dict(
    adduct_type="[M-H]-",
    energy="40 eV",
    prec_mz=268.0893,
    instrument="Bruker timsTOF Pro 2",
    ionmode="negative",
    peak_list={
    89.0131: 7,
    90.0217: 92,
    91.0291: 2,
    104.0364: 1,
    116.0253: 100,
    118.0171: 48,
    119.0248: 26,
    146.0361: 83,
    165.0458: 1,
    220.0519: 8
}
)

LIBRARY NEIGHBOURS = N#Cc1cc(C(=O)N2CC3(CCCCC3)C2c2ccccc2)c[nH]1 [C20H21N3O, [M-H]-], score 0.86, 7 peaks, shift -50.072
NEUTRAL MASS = 269.0964
CANDIDATE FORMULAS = C15H12FN3O (+0.5 ppm), C8H9F2N9 (+6.2 ppm), C14H17ClFNO (-6.3 ppm); 21 CHNOPSFCl formulas within 10 ppm
FORMULA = C15H12FN3O
FRAGMENTS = 146.0361 C7H4N3O-; 116.0253 C6H2N3-; 90.0217 C5H2N2-
GROUPS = amide; nitrile; benzene ring; aryl fluoride
SMILES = N#Cc1cc(C(=O)N2CCC2c2ccccc2F)c[nH]1
